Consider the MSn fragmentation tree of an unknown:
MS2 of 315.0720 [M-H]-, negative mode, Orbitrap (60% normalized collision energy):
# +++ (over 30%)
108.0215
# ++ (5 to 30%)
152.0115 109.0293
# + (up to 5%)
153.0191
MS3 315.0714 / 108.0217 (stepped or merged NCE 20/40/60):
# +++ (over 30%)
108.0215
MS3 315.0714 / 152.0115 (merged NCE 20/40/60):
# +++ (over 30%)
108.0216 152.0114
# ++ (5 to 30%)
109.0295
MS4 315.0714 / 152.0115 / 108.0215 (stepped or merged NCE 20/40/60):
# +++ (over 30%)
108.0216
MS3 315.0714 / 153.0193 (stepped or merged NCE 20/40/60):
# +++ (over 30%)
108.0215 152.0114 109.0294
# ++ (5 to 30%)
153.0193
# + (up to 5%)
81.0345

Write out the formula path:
C13H15O9-, minus C7H11O7 gives C6H4O2-
C13H15O9-, minus C6H11O5 gives C7H4O4-, minus CO2 gives C6H4O2-
C13H15O9-, minus C6H10O5 gives C7H5O4-
1. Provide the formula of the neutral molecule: C13H16O9
2. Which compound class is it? Organic oxygen compounds > Organooxygen compounds > Carbohydrates and carbohydrate conjugates
3. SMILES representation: c1(OC2OC(CO)C(O)C(O)C2O)ccc(O)c(C(=O)O)c1
